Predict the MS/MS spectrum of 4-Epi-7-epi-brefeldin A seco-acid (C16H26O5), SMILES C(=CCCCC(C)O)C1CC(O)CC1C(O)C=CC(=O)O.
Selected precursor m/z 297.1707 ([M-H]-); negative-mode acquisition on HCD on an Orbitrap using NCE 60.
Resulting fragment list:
(41.0030,87) "C2HO-" | (43.0186,100) "C2H3O-" | (55.0186,19) "C3H3O-" | (57.0342,91) "C3H5O-" | (65.0394,14) "C5H5-" | (69.0342,8) "C4H5O-" | (71.0135,11) "C3H3O2-" | (71.0499,20) "C4H7O-" | (73.0291,8) "C3H5O2-" | (81.0343,43) "C5H5O-" | (83.0500,100) "C5H7O-" | (84.0214,11) "C4H4O2-" | (85.0657,20) "C5H9O-" | (95.0500,41) "C6H7O-" | (97.0656,14) "C6H9O-" | (109.0293,17) "C6H5O2-" | (109.0656,11) "C7H9O-" | (163.1126,30) "C11H15O-" | (177.1282,15) "C12H17O-" | (179.1436,18) "C12H19O-"
